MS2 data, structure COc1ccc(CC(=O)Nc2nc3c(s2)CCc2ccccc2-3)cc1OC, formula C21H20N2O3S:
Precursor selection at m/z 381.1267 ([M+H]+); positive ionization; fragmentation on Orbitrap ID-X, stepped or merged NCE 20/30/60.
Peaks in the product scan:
203.064   100 [C11H11N2S+]
151.075   31 [C9H11O2+]
381.127   16 [C21H21N2O3S+]
161.042   12
144.081   8
128.062   8
117.070   6 [C9H9+]
